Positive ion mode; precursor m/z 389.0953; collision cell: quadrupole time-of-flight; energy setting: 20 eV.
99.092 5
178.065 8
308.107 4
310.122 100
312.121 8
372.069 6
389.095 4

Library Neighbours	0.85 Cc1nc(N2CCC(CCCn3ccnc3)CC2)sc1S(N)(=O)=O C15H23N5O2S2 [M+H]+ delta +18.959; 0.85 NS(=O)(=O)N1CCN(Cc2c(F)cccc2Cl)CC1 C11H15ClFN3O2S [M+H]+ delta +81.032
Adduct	[M+H]+
Neutral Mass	388.0875
Formula	C14H20N4O5S2
Smiles	CCS(=O)(=O)c1ccc2oc(CN3CCN(S(N)(=O)=O)CC3)nc2c1
